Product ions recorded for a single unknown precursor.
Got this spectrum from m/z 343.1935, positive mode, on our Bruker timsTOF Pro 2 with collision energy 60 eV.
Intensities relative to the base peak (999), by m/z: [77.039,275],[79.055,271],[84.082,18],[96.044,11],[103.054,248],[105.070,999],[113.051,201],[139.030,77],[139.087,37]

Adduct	[M+H]+
Formula	C19H23FN4O
Smiles	C1CN(CCc2ccccc2)CC1CNC(=O)Nc1ccncc1F
